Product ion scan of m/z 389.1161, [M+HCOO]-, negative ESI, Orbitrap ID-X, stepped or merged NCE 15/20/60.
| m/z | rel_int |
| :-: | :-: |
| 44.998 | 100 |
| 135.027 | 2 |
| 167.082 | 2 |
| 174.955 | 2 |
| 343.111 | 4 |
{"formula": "C18H20N2O3S", "fragments": "343.111 C18H19N2O3S-", "neutral_losses": "CH2O2 (formic acid from the adduct) to 343.111", "smiles": "Cc1noc(C)c1CCC(=O)NCC(c1ccsc1)c1ccco1"}
